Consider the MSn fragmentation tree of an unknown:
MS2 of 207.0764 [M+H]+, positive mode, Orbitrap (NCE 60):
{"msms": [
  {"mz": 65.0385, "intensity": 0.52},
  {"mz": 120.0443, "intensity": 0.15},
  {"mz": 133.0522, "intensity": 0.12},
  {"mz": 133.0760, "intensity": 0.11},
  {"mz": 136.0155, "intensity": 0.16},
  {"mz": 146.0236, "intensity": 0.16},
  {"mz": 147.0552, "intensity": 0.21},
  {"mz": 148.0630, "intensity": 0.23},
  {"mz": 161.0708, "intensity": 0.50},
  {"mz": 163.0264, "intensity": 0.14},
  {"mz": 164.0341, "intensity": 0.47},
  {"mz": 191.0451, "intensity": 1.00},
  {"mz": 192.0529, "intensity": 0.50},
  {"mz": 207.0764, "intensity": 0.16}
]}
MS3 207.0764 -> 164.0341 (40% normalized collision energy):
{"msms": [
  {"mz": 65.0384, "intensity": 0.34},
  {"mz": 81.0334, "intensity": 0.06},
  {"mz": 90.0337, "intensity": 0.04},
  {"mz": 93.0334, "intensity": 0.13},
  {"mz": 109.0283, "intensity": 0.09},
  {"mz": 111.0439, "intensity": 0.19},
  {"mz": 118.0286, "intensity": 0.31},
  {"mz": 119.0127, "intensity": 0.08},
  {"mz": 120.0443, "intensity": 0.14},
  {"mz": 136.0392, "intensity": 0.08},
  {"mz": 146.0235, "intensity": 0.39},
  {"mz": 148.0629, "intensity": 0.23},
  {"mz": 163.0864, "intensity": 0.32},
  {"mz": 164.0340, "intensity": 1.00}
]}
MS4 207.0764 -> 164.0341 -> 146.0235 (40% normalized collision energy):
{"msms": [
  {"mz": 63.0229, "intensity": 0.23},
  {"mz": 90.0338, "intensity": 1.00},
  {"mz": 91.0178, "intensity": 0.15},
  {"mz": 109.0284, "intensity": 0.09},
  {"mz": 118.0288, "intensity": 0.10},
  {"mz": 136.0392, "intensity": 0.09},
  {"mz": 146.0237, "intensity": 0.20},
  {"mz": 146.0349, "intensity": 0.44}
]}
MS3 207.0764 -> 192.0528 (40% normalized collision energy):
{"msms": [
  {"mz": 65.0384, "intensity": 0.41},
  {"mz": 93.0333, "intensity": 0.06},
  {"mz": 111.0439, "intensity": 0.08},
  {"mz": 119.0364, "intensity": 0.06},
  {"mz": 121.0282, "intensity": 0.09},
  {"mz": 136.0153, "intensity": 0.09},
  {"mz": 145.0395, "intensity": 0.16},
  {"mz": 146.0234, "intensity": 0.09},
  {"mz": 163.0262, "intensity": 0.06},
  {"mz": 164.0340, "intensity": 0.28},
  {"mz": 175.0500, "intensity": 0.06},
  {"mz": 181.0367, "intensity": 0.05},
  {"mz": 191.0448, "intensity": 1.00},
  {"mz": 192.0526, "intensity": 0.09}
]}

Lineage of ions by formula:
C10H11N2O3+ -(C2H5N)-> C8H6NO3+ -(H2O)-> C8H4NO2+
C10H11N2O3+ -(CH3)-> C9H8N2O3+
formula: C10H10N2O3
smiles: CN(C)c1nc2cc(C(=O)O)ccc2o1
